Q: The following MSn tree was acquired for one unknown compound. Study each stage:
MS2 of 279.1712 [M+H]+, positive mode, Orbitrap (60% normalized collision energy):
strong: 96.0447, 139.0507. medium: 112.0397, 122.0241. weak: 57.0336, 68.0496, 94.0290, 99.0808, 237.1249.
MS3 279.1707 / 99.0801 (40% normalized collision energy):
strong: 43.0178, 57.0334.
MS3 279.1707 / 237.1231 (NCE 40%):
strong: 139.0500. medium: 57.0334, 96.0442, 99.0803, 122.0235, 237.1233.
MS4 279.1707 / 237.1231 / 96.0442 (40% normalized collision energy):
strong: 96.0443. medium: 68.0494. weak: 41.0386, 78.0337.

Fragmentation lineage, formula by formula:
C15H23N2O3+, minus C9H12N2O2 gives C6H11O+
C15H23N2O3+, minus C3H6 gives C12H17N2O3+, minus C7H11NO2 gives C5H6NO+
{"formula": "C15H22N2O3", "smiles": "C1CCOCC1(C)NC(=O)c1cncc(OC(C)C)c1"}
